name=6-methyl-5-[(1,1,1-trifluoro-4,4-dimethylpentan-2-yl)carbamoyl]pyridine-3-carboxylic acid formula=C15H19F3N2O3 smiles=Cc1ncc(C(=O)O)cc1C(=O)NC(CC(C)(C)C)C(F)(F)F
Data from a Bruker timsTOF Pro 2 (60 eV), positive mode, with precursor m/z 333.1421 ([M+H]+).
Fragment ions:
30-100%: 80.0498 [C5H6N+]	92.0499 [C6H6N+]	108.0449 [C6H6NO+]	136.0398 [C7H6NO2+]	137.0480	164.0352 [C8H6NO3+] | 5-30%: 94.0649 [C6H8N+]	118.0293 [C7H4NO+]	120.0450	144.0811	151.0636	164.0709 | 0-5%: 150.0550 [C8H8NO2+]
